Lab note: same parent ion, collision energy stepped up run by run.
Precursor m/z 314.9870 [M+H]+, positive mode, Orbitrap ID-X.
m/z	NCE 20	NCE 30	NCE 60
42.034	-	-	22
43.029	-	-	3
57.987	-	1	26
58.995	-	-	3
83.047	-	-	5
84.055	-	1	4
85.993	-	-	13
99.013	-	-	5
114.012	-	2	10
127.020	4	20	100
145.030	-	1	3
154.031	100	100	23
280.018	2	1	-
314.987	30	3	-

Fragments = 154.031 C5H6N4S+
Formula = C11H8Cl2N4OS
Name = 2,4-dichlorophenyl (3-methyl[1,2,4]triazolo[3,4-b][1,3,4]thiadiazol-6-yl)methyl ether
Smiles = Cc1nnc2sc(COc3ccc(Cl)cc3Cl)nn12
